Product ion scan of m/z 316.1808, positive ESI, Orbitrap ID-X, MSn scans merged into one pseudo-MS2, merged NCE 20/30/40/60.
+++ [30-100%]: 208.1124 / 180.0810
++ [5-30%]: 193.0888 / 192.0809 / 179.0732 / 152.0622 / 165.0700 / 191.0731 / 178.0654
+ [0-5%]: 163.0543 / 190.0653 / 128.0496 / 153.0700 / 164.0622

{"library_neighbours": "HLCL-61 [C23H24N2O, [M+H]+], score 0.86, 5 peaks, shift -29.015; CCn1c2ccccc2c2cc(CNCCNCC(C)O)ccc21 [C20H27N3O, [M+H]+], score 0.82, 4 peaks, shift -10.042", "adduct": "[M+H]+", "candidate_formulas": "C21H21N3 (-0.1 ppm), C13H22F5N3 (+0.4 ppm), C8H26ClN9S (+4.7 ppm); 11 CHNOPSFCl formulas within 5 ppm", "formula": "C21H21N3", "precursor_ion": "C21H22N3+", "fragments": "208.1124 C15H14N+, 193.0888 C14H11N+, 180.0810 C13H10N+", "class": "Indoles and derivatives / Carbazoles", "smiles": "CCn1c2ccccc2c2cc(CNCc3ccccn3)ccc21", "name": "cmp-5"}
